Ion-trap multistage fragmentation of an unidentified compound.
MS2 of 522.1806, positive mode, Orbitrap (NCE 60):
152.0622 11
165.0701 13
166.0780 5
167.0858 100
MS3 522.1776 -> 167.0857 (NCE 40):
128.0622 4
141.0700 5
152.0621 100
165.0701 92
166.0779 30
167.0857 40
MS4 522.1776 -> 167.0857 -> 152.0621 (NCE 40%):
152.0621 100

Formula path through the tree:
C28H29ClN3O5+ -(C15H18ClN3O5)-> C13H11+ -(CH3)-> C12H8+
adduct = [M+H]+
formula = C28H28ClN3O5
smiles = O=C(COCC(=O)N1CCN(C(c2ccccc2)c2ccccc2)CC1)Nc1ccc(Cl)cc1C(=O)O
